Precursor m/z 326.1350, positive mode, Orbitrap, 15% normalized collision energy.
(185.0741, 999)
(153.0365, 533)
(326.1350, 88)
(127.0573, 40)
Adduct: [M+H]+
Formula: C15H23N3OS2
Groups: amide; thiophene
Smiles: O=C(NNC(=S)NC1CCCCC1)c1csc(C)c1CC
